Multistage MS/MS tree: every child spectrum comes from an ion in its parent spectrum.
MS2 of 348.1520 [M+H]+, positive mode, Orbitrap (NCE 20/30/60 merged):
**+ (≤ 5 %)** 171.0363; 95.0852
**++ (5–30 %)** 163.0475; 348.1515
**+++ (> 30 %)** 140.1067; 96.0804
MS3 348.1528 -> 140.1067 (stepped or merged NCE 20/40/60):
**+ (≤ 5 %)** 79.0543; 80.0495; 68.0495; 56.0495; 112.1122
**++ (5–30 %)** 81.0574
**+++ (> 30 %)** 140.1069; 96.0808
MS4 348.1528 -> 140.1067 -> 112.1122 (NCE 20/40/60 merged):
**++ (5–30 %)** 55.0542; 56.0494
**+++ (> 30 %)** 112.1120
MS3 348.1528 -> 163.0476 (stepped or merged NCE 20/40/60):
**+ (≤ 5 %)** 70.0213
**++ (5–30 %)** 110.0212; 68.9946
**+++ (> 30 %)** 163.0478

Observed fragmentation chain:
C15H21F3N3O3+ -(C7H7F3N2O2)-> C8H14NO+ -(CO)-> C7H14N+
C15H21F3N3O3+ -(C9H15NO3)-> C6H6F3N2+
Formula	C15H20F3N3O3
Smiles	Cn1nc(C(F)(F)F)cc1CC(=O)N1CCCC(CCC(=O)O)C1
